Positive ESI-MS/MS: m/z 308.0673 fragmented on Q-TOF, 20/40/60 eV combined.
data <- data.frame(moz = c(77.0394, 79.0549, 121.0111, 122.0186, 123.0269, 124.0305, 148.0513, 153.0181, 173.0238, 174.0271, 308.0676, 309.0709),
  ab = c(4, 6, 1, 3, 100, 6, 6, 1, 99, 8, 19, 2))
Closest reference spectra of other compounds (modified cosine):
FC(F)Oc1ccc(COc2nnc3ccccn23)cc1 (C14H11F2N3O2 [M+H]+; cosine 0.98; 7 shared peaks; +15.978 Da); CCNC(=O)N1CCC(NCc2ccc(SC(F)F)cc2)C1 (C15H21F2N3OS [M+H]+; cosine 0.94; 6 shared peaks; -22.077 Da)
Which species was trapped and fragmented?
[M+H]+
Elemental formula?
C14H11F2N3OS
Degree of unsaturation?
10
Functional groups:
thioether; benzene ring; pyridine
Resolved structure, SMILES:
O=c1n(Cc2ccc(SC(F)F)cc2)nc2ccccn12
